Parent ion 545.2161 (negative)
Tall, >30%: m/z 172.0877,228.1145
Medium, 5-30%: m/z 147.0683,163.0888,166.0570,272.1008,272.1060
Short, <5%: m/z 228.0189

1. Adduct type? [2M-H]-
2. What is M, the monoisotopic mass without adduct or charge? 273.1113
3. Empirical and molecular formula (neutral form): C14H15N3O3
4. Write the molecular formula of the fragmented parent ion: C28H29N6O6-
5. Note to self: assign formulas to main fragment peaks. 272.1060 C14H14N3O3-, 228.1145 C13H14N3O-, 172.0877 C10H10N3-
6. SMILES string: c1(C)c(C(=O)O)cnn1-c1cccc(NC(=O)CC)c1
7. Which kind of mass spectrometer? Bruker timsTOF Pro 2
8. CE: 60 eV
9. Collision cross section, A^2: 243.3
